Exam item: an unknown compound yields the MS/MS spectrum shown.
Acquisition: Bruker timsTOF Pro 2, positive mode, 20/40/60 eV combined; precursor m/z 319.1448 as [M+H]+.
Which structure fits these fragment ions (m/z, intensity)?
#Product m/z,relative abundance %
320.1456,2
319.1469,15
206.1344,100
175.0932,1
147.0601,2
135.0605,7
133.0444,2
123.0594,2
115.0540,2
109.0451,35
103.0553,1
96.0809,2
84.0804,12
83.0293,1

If [M+H]+ is correct, the neutral compound is 319.1448 - 1.0073 = 318.1375 Da.
45 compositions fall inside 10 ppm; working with C17H19FN2O3 (-1.4 ppm; RDBE 9).
Assigned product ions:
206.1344 C13H17FN+, loss of C4H3NO3
135.0605 C9H8F+, loss of C8H12N2O3
109.0451 C7H6F+, loss of C10H14N2O3; fluorobenzyl
84.0804 C5H10N+, loss of C12H10FNO3; tetrahydropyridinium (piperidine type)
Assign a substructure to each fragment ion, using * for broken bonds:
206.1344 *CN1CCCCC1Cc1ccccc1F
135.0605 *CC(*)Cc1ccccc1F
109.0451 *Cc1ccccc1F
84.0804 *C1CCCCN1*
Structure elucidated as C(c1nc(C(=O)O)co1)N1CCCCC1Cc1ccccc1F; its formula is C17H19FN2O3.
